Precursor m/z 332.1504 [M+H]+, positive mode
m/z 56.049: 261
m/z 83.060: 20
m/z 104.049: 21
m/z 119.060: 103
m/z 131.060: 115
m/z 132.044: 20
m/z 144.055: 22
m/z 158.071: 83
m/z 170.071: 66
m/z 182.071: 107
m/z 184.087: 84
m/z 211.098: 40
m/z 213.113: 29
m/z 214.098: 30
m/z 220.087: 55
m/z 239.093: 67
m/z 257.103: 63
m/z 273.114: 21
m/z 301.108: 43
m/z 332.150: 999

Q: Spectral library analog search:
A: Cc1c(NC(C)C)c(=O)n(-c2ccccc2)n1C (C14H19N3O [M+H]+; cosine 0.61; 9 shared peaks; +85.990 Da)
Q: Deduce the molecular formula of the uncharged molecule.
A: C19H17N5O
Q: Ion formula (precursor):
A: C19H18N5O+
Q: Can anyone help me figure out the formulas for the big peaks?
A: 239.093 C13H11N4O+, 184.087 C11H10N3+, 182.071 C11H8N3+, 170.071 C10H8N3+, 119.060 C7H7N2+
Q: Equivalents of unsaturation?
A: 14
Q: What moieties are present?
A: benzene ring; imidazole; pyrazole
Q: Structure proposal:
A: Cc1c(N=Cc2nc3ccccc3[nH]2)c(=O)n(-c2ccccc2)n1C
Q: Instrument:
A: Orbitrap ID-X
Q: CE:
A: merged NCE 20/45/60
